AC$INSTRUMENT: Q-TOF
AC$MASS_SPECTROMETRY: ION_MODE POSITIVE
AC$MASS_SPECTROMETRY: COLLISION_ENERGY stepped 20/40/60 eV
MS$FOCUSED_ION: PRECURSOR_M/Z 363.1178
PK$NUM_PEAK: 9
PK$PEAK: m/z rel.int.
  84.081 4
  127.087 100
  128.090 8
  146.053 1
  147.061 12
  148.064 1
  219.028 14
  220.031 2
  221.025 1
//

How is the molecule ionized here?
[M+H]+
Formula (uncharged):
C18H19FN2O3S
Q: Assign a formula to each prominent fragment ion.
219.028 C12H8FOS+; 127.087 C6H11N2O+; 84.081 C5H10N+
Canonical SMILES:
Cc1cc(C(=O)NCCCN2CCOC2=O)sc1-c1ccc(F)cc1
